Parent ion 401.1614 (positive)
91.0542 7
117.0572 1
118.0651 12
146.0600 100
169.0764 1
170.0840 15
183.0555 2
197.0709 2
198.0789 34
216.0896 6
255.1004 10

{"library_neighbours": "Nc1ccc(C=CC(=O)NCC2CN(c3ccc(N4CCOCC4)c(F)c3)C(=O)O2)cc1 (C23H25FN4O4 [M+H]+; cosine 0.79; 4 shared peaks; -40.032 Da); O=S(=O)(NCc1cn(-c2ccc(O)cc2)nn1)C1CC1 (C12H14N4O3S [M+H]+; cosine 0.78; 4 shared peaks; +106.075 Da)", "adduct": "[M+H]+", "candidate_formulas": "C22H28Cl2F2 (+1.3 ppm), C23H20N4O3 (+1.5 ppm), C12H23ClF2N8O3 (-2.1 ppm), C22H25ClN2O3 (-3.1 ppm); 67 CHNOPSFCl formulas within 5 ppm", "formula": "C23H20N4O3", "precursor_ion": "C23H21N4O3+", "fragments": "146.0600 C9H8NO+; 118.0651 C8H8N+; 91.0542 C7H7+", "diagnostic_ions": "91.0542 = benzyl/tropylium", "rdbe": "16", "smiles": "CN1C(=O)C(c2c(-c3ccccc3)[nH]c3c2c(=O)n(C)c(=O)n3C)c2ccccc21", "instrument": "Orbitrap ID-X", "collision_energy": "60% (normalized)"}
